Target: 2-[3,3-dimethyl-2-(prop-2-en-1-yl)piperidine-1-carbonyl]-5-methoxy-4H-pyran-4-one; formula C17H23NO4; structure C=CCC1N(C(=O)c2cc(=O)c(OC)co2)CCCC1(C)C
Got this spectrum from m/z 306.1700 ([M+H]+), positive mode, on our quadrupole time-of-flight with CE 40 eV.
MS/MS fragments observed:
77.039 0.11 | 79.054 0.14 | 84.081 0.12 | 93.034 0.38 | 95.086 0.17 | 107.050 0.25 | 112.113 1.00 | 121.066 0.12 | 122.061 0.13 | 125.060 0.20 | 126.032 0.49 | 127.040 0.53 | 137.061 0.43 | 166.087 0.16 | 218.155 0.12 | 262.144 0.21.
Ion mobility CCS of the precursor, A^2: 173.6
